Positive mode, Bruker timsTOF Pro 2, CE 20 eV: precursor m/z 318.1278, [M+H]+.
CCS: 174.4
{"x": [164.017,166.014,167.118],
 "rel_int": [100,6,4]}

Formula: C16H19N3O2S
Rdbe: 9
Groups: amide, tertiary amine, pyrrolidine, furan, thiazole
Smiles: O=C(NC1CC1)C1CCCN1Cc1cnc(-c2ccco2)s1
